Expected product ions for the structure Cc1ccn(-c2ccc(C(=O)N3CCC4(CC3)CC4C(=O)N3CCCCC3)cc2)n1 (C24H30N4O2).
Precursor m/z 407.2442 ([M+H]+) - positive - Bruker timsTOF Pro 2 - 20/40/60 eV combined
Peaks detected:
185.072 / 100 [C11H9N2O+], 407.245 / 47 [C24H31N4O2+], 157.077 / 12 [C10H9N2+], 116.051 / 6 [C8H6N+], 86.097 / 3 [C5H12N+], 322.156 / 3 [C19H20N3O2+], 130.066 / 3 [C9H8N+]
Collision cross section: 207.1
